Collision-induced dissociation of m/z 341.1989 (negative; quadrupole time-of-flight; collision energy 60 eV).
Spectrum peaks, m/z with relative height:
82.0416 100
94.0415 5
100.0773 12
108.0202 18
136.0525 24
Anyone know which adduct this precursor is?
[M-H]-
Proposed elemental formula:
C19H26N4O2
Suggested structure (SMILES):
c1cccc(CCn2nccc2NC(=O)CCNC(=O)C(C)(C)C)c1
Substance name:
2,2-dimethyl-N-(2-{[1-(2-phenylethyl)-1H-pyrazol-5-yl]carbamoyl}ethyl)propanamide
